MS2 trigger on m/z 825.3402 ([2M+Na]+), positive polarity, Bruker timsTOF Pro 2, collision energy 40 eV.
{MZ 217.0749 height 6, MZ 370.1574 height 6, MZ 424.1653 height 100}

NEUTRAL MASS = 401.1751
FORMULA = C21H24FN3O4
SMILES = CCCc1c(C(=O)Nc2ccc(F)c(N3CCCC3=O)c2)[nH]c(C)c1C(=O)OC
NAME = methyl 5-{[4-fluoro-3-(2-oxopyrrolidin-1-yl)phenyl]carbamoyl}-2-methyl-4-propyl-1H-pyrrole-3-carboxylate
